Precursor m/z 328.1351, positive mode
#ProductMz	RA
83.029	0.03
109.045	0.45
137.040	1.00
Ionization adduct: [M+H]+. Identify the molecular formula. C19H18FNO3. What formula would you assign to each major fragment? 137.040 C8H6FO+; 109.045 C7H6F+. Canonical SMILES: Cc1c(F)cccc1C(=O)N1CC(C(=O)O)C(c2ccccc2)C1. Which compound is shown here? rac-(3R,4R)-1-(3-fluoro-2-methylbenzoyl)-4-phenylpyrrolidine-3-carboxylic acid. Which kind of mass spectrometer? Bruker timsTOF Pro 2. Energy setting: 40 eV. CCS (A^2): 174.3.
